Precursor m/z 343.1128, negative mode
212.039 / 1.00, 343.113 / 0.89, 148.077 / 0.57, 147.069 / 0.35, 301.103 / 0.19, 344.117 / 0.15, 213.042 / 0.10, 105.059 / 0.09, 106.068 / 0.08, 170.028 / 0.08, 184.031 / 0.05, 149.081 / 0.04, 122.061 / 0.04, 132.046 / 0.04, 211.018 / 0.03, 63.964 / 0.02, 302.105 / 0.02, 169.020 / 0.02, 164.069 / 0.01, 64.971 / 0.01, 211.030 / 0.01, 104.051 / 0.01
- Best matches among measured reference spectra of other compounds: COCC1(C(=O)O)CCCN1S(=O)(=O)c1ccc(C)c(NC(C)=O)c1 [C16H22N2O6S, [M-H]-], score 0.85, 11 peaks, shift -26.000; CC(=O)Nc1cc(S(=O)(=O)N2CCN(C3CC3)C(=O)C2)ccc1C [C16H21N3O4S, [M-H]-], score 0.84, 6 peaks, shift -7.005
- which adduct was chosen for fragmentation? [M-H]-
- What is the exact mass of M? 344.1195
- Give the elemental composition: C18H20N2O3S
- Fragmentation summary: 301.103 C16H17N2O2S-; 212.039 C9H10NO3S-; 148.077 C9H10NO-; 147.069 C9H9NO-; 105.059 C7H7N-
- Suggested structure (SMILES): CC(=O)Nc1cc(S(=O)(=O)NC2CC2c2ccccc2)ccc1C
- Identify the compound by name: N-{2-methyl-5-[(2-phenylcyclopropyl)sulfamoyl]phenyl}acetamide
- Which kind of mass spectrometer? Bruker timsTOF Pro 2
- Collision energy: stepped 20/40/60 eV
- Collision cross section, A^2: 179.4
